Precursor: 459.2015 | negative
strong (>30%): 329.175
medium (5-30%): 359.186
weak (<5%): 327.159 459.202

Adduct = [M-H]-
Formula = C25H32O8
Fragments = 359.186 C21H27O5-, 329.175 C20H25O4-
Class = Lipids and lipid-like molecules > Steroids and steroid derivatives > Pregnane steroids
Smiles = C(=O)(CCC(=O)O)OCC(=O)C1(O)CCC2C3CCC4=CC(=O)C=CC4(C)C3C(O)CC21C
Name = Prednisolone hemisuccinate
Instrument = Orbitrap ID-X
Collision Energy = NCE 15
